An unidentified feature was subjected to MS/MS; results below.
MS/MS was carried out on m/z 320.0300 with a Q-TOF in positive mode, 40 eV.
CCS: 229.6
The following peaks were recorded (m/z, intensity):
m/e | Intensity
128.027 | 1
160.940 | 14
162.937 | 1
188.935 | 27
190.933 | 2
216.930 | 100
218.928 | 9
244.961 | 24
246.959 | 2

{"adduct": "[M+H]+", "formula": "C12H15BrFNO3", "groups": "amide; alcohol; benzene ring; aryl fluoride; aryl bromide", "smiles": "CCOc1ccc(Br)c(C(=O)NC(C)CO)c1F", "name": "6-bromo-3-ethoxy-2-fluoro-N-[(2S)-1-hydroxypropan-2-yl]benzamide"}
